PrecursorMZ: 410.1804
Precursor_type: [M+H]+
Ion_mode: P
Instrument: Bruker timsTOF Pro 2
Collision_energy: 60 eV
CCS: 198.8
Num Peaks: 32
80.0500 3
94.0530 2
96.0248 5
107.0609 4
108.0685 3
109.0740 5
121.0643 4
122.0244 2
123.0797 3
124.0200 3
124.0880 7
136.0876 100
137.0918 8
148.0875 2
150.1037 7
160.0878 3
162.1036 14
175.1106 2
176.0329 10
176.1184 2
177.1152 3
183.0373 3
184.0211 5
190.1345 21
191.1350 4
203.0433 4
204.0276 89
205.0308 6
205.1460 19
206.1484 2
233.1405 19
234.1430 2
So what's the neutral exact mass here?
409.1726
Candidate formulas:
C10H24F4N9O2P (+1.1 ppm), C19H22F3N5O2 (+1.4 ppm), C19H28N3O5P (-8.6 ppm); 107 CHNOPSFCl formulas within 10 ppm
Best-fit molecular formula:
C19H22F3N5O2
Peak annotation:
204.0276 C8H5F3NO2+, 203.0433 C8H6F3N2O+, 184.0211 C8H4F2NO2+, 176.0329 C7H5F3NO+, 109.0740 C6H9N2+
Structure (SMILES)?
FC(F)(F)COc1ncccc1C(=O)NC1CCN(c2cc(CC)ncn2)CC1
Name:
N-[1-(6-ethylpyrimidin-4-yl)piperidin-4-yl]-2-(2,2,2-trifluoroethoxy)pyridine-3-carboxamide
